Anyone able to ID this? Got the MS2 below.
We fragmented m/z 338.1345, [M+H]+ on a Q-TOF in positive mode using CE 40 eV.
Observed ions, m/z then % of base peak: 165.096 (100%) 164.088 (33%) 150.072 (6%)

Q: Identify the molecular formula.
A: C16H20FN3O2S
Q: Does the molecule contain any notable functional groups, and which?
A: aniline nitrogen; sulfonamide; benzene ring; imidazole; aryl fluoride
Q: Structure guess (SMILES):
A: Cc1ccc(F)c2c1N(S(=O)(=O)c1cn(C(C)C)cn1)CCC2
